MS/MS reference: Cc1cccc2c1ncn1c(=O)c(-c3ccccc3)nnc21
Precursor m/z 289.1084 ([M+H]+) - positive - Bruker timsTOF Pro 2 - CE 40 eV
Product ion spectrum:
77.039 ... 277 C6H5+; 104.050 ... 219; 116.050 ... 394; 119.061 ... 53; 142.053 ... 69
143.061 ... 999; 186.067 ... 208; 261.114 ... 97 C16H13N4+
CCS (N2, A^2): 163.4
